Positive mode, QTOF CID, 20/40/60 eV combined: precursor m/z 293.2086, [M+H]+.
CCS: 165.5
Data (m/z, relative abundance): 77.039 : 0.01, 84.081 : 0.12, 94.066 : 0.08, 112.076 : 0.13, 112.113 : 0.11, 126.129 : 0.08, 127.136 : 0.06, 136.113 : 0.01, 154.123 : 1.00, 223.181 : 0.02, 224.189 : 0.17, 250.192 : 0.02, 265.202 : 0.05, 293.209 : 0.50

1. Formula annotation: C14H24N6O
2. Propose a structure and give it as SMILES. CC(C)N1CCC(C(=O)N2CCCC2c2nnn[nH]2)CC1
3. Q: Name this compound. 1-(propan-2-yl)-4-[2-(1H-1,2,3,4-tetrazol-5-yl)pyrrolidine-1-carbonyl]piperidine
